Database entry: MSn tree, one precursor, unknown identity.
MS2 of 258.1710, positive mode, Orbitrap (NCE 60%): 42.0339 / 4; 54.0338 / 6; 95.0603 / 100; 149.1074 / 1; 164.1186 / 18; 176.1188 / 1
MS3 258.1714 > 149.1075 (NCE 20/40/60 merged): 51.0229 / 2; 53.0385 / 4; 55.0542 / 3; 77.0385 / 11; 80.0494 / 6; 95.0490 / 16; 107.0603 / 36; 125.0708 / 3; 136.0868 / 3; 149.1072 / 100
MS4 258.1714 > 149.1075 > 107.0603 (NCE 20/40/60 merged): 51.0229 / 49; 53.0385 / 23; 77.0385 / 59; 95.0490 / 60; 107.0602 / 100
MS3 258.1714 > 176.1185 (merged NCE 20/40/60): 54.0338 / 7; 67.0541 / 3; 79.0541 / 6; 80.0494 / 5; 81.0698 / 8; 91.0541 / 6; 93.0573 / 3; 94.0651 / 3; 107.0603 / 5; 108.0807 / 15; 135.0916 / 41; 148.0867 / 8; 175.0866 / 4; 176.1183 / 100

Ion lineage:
C14H20N5+ -(C5H7N3)-> C9H13N2+ -(C3H6)-> C6H7N2+
C14H20N5+ -(C4H6N2)-> C10H14N3+
Adduct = [M+H]+
Formula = C14H19N5
Smiles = Cc1nc2c(c(NCc3cnn(C)c3)n1)CCCC2
